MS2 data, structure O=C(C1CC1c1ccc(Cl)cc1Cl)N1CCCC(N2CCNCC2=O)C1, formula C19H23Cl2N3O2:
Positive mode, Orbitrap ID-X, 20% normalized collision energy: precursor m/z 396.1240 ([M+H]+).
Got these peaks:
ions = [(44.012, 2, "CH2NO+"), (84.081, 9, "C5H10N+"), (166.134, 7, "C9H16N3+"), (178.018, 2), (182.129, 7, "C9H16N3O+"), (184.144, 71, "C9H18N3O+"), (210.124, 4, "C10H16N3O2+"), (212.987, 5, "C10H7Cl2O+"), (296.061, 6, "C15H16Cl2NO+"), (368.129, 9, "C18H24Cl2N3O+"), (396.124, 100, "C19H24Cl2N3O2+")]
